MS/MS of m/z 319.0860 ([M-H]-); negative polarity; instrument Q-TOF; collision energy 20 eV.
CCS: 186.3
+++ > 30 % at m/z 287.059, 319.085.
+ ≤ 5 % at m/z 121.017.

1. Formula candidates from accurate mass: C16H17ClN2O3 (+1.6 ppm), C12H10F2N8O (-4.0 ppm), C10H18F2O9 (+4.3 ppm), C12H23Cl2FO4 (-7.7 ppm), C15H14F2N4S (+8.0 ppm); 75 CHNOPSFCl formulas within 10 ppm
2. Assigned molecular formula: C16H17ClN2O3
3. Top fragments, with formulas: 287.059 C15H12ClN2O2-
4. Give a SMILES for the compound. N(C)(C(=O)c1ccc(O)nc1)C(COC)c1ccc(Cl)cc1
